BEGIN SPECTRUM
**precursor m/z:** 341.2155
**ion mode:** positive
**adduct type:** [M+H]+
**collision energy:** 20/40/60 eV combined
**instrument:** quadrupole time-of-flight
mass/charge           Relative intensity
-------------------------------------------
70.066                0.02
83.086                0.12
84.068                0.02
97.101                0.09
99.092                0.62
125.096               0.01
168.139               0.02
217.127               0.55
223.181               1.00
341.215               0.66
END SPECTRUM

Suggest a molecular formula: C17H26F2N4O. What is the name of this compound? 1-(4-{[1-(difluoromethyl)-1H-imidazol-2-yl]methyl}piperazin-1-yl)-2-(1-methylcyclopentyl)ethan-1-one. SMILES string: CC1(CC(=O)N2CCN(Cc3nccn3C(F)F)CC2)CCCC1.
